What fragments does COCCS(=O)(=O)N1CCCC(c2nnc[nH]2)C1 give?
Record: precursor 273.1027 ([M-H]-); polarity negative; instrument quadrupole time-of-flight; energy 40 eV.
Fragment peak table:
mz=151.099 rel=62; mz=149.084 rel=100; mz=121.051 rel=5; mz=120.056 rel=6; mz=108.058 rel=4; mz=106.029 rel=5; mz=94.041 rel=9; mz=82.043 rel=8
